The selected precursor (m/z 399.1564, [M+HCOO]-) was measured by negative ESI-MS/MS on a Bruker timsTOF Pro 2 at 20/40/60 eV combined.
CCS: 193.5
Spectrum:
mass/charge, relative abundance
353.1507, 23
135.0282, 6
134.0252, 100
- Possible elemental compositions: C20H22N2O4 (+0.7 ppm), C14H28Cl2N4O2 (-2.1 ppm), C19H27ClO4 (-4.5 ppm), C12H23FN4O7 (+8.8 ppm); 66 CHNOPSFCl formulas within 10 ppm
- What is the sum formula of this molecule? C20H22N2O4
- Annotate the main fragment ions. 353.1507 C20H21N2O4-; 134.0252 C7H4NO2-
- Moieties: amide; benzene ring
- Output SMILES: CCOc1cccc(CNC(=O)CCCn2c(=O)oc3ccccc32)c1
